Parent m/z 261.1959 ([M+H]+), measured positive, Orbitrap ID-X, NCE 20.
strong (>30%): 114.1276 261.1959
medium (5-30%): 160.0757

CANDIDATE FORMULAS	C16H24N2O (-0.9 ppm)
FORMULA	C16H24N2O
FRAGMENTS	160.0757 C10H10NO+; 114.1276 C7H16N+
SMILES	CCCN(CCC)CCc1cccc2c1CC(=O)N2
NAME	ropinirole
